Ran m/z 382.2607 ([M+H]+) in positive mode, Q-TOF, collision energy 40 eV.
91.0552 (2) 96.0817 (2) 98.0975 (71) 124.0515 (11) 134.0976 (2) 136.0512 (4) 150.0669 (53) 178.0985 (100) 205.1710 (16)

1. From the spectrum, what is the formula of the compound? C22H31N5O
2. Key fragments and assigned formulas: 205.1710 C13H21N2+; 178.0985 C9H12N3O+; 150.0669 C7H8N3O+; 124.0515 C5H6N3O+; 98.0975 C6H12N+
3. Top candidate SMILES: CN1CCC(N(Cc2ccccc2)C(=O)Nc2cc(C3CCC3)nn2C)CC1
